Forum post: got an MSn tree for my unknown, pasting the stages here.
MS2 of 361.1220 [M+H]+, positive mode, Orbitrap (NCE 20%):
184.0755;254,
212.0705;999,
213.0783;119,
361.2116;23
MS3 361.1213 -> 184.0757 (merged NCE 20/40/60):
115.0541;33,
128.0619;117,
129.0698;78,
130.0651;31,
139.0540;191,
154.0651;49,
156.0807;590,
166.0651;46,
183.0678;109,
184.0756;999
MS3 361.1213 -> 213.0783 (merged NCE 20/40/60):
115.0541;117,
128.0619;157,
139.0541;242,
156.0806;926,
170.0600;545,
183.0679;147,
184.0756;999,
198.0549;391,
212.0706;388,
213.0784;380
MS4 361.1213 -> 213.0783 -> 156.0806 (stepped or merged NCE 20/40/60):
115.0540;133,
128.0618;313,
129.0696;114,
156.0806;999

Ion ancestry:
C18H21N2O4S+ -(C6H11NO3S)-> C12H10NO+
C18H21N2O4S+ -(C5H10NO2S)-> C13H11NO2+ -(C2HO2)-> C11H10N+
Question: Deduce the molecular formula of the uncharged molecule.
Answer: C18H20N2O4S
Question: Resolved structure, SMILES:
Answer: COc1cc2c(cc1NS(=O)(=O)N1CCCCC1)oc1ccccc12
